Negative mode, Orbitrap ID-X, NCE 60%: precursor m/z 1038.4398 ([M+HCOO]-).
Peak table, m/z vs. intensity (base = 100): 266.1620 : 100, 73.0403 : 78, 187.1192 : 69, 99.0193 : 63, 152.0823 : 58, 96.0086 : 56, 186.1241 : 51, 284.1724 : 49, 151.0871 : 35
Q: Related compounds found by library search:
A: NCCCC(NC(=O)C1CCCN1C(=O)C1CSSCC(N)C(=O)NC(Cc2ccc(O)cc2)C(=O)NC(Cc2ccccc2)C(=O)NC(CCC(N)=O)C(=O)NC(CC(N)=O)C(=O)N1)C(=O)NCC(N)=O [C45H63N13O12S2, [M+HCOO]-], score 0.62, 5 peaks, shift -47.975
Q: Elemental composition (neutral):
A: C43H67N11O12S2
Q: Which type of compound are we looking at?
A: Amino acids, peptides, and analogues
Q: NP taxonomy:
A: Amino acids and Peptides > Oligopeptides
Q: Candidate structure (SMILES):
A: C1CC(C(=O)NC(CCCN)C(=O)NCC(N)=O)N(C(=O)C2CSSCCC(=O)NC(Cc3ccc(OCC)cc3)C(=O)NC(C(C)CC)C(=O)NC(C(C)O)C(=O)NC(CC(N)=O)C(=O)N2)C1
Q: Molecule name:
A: Atosiban
Q: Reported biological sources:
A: Taiwanofungus camphoratus
